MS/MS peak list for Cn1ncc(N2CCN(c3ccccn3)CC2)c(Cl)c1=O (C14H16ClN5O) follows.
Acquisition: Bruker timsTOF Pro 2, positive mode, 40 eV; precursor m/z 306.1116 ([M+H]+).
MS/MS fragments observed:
mz;norm. int.;assignment
121.0763;100.0;C7H9N2+
147.0920;84.3;C9H11N2+
78.0337;33.1;C5H4N+
186.0430;32.4;C7H9ClN3O+
119.0601;11.7;C7H7N2+
132.0687;9.7;C8H8N2+
94.0657;6.9;
